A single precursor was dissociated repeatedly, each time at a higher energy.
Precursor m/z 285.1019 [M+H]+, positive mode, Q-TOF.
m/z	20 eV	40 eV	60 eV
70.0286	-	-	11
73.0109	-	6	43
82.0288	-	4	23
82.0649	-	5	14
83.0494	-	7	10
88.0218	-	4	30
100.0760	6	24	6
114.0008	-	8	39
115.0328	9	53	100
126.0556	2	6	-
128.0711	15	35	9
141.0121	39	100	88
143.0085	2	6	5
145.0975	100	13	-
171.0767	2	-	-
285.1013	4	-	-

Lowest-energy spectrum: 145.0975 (C6H13N2O2+) on top. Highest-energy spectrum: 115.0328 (C4H7N2S+) on top.
1. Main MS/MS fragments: 145.0975 C6H13N2O2+; 141.0121 C5H5N2OS+; 128.0711 C6H10NO2+; 115.0328 C4H7N2S+; 100.0760 C5H10NO+; 83.0494 C5H7O+; 82.0649 C5H8N+; 82.0288 C4H4NO+
2. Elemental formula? C11H16N4O3S
3. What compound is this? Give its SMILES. Cc1csc(NC(=O)NCC2CCC(C(N)=O)O2)n1
